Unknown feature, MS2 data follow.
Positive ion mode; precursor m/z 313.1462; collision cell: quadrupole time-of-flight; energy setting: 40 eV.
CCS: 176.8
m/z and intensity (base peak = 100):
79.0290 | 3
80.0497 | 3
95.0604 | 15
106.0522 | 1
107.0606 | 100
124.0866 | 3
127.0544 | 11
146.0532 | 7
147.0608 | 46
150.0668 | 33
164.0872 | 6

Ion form [M+H]+; neutral M computed as 313.1462 - 1.0073 = 312.1389.
Entry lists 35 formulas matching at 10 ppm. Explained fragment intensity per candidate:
C17H17FN4O +0.9 ppm, 98%
C14H18F2N4O2 -2.8 ppm, 98%
C14H21FN4OS -9.9 ppm, 98%
Fragment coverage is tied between C17H17FN4O and C14H18F2N4O2; the assignment is C17H17FN4O (+0.9 ppm, RDBE 11).
Fragment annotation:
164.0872 C10H11FN+, loss of C7H7N3O
150.0668 C7H8N3O+, loss of C10H10FN
147.0608 C10H8F+, loss of C7H10N4O
146.0532 C10H7F+, loss of C7H11N4O
127.0544 C10H7+, loss of C7H11FN4O
107.0606 C6H7N2+, loss of C11H11FN2O
95.0604 C5H7N2+, loss of C12H11FN2O
Portions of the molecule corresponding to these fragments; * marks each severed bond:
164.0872 *NC1C2Cc3cc(F)ccc3C21
150.0668 *C(=O)NCCc1cnccn1
147.0608 *C1C2Cc3cc(F)ccc3C12
146.0532 *C1C2Cc3cc(F)ccc3C12
Match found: C17H17FN4O / O=C(NCCc1cnccn1)NC1C2Cc3cc(F)ccc3C21
